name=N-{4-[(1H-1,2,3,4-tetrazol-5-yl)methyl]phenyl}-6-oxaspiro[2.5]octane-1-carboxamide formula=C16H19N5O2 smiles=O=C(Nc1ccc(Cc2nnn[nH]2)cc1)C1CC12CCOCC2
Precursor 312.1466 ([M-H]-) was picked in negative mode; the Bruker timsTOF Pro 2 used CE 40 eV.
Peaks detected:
mz=92.050; abundance=80 | mz=119.061; abundance=1000 | mz=130.054; abundance=63 | mz=131.061; abundance=69 | mz=144.057; abundance=100 | mz=145.064; abundance=108 | mz=146.072; abundance=177 | mz=174.079; abundance=93 | mz=230.120; abundance=50 | mz=257.129; abundance=145 | mz=269.129; abundance=286 | mz=312.148; abundance=56
